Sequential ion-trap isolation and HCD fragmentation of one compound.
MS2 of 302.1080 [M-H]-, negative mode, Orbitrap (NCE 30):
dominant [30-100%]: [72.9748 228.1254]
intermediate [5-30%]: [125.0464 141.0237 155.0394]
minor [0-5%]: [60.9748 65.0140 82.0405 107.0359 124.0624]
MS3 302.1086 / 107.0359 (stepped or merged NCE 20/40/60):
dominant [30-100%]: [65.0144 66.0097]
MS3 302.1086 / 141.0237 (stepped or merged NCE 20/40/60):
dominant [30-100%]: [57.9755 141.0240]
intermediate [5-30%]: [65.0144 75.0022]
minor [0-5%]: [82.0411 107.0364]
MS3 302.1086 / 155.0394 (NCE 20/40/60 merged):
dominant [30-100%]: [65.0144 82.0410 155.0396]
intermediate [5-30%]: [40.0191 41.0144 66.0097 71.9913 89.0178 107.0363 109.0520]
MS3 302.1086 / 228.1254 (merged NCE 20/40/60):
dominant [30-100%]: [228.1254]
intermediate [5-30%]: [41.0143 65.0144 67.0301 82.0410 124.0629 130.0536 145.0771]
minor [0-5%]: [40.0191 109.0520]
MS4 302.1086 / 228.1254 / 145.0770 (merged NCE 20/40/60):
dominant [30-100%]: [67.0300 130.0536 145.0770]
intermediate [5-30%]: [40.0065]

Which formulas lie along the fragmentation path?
C14H16N5OS-, minus C10H13NOS gives C4H3N4-
C14H16N5OS-, minus C10H11NO gives C4H5N4S-
C14H16N5OS-, minus C9H9NO gives C5H7N4S-
FORMULA	C14H17N5OS
SMILES	CC(NC(=O)CSc1nc(N)cc(N)n1)c1ccccc1
NAME	2-[(4,6-diaminopyrimidin-2-yl)sulfanyl]-N-(1-phenylethyl)acetamide
